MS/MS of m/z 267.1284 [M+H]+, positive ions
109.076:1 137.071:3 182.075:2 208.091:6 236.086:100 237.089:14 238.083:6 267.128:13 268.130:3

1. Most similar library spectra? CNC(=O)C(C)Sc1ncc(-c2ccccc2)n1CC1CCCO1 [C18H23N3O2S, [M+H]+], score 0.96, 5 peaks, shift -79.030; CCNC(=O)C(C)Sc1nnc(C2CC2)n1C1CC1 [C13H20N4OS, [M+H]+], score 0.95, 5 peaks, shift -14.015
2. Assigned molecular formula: C12H18N4OS
3. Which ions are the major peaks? 236.086 C11H14N3OS+; 208.091 C10H14N3S+
4. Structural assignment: CNC(=O)C(C)Sc1nnc(C2CC2)n1C1CC1
5. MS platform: Bruker timsTOF Pro 2
6. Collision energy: 20 eV
7. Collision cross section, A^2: 159.5
